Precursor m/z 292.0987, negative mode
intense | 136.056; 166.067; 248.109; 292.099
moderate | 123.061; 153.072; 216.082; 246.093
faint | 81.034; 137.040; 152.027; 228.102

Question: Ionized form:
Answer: [M-H]-
Question: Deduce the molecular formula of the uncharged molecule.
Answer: C15H16FNO4
Question: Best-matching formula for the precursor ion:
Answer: C15H15FNO4-
Question: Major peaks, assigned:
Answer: 248.109 C14H15FNO2-; 246.093 C14H13FNO2-; 216.082 C13H11FNO-; 153.072 C9H10FO-; 137.040 C8H6FO-; 136.056 C8H7FN-; 123.061 C8H8F-; 81.034 C5H5O-
Question: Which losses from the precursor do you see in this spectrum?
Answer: CO2 (carbon dioxide) to 248.109, CH2O2 (formic acid (or H2O + CO)) to 246.093
Question: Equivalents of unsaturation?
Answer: 8
Question: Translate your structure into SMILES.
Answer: COc1ccc(C(C)NCc2ccc(C(=O)O)o2)cc1F
Question: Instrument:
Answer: Orbitrap ID-X
Question: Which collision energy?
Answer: NCE 15%
